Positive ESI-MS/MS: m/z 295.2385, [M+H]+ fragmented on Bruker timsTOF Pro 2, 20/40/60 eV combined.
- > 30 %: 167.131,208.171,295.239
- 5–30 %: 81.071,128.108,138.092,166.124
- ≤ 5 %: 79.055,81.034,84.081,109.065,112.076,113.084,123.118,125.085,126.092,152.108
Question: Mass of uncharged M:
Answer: 294.2307
Question: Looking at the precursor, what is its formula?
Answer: C17H31N2O2+
Question: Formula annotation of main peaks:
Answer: 208.171 C13H22NO+; 167.131 C10H17NO+; 166.124 C10H16NO+; 138.092 C8H12NO+; 128.108 C7H14NO+; 123.118 C9H15+; 112.076 C6H10NO+; 81.071 C6H9+
Question: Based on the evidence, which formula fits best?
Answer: C17H30N2O2
Question: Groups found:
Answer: amide; tertiary amine; morpholine
Question: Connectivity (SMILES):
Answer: C=CCC1(C(=O)NC(C)CN2CCOCC2)CCCCC1
Question: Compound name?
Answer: N-[1-(morpholin-4-yl)propan-2-yl]-1-(prop-2-en-1-yl)cyclohexane-1-carboxamide
